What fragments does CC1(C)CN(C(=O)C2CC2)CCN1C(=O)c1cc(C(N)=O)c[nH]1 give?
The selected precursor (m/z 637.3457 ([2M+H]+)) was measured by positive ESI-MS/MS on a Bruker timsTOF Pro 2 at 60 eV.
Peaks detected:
163.0512 ... 72
166.1231 ... 48
180.0776 ... 100
183.1494 ... 38
216.1133 ... 57
234.1249 ... 61
251.1505 ... 44
302.1506 ... 61
Collision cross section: 257.6
